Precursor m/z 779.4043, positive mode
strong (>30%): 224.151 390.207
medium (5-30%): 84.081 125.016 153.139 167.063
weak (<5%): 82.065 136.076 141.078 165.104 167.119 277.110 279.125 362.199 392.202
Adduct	[2M+H]+
Formula	C20H28ClN5O
Name	N-[1-(2-chlorophenyl)-2-methylpropyl]-N,5-dimethyl-1-(piperidin-4-yl)-1H-1,2,3-triazole-4-carboxamide
Smiles	O=C(c1nnn(C2CCNCC2)c1C)N(C)C(c1ccccc1Cl)C(C)C
Instrument	Bruker timsTOF Pro 2
Collision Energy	40 eV
Ccs	285.0
